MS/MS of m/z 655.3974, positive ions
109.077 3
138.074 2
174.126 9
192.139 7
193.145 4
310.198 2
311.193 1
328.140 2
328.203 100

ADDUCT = [2M+H]+
FORMULA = C19H25N3O2
FRAGMENTS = 328.203 C19H26N3O2+; 192.139 C12H18NO+; 174.126 C12H16N+
GROUPS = amide; alcohol; benzene ring; piperidine; pyrazole
SMILES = c1cccc(C2(CO)CCCN(C(=O)Cc3c(C)n[nH]c3C)C2)c1
INSTRUMENT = Bruker timsTOF Pro 2
COLLISION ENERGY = 40 eV
CCS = 260.0
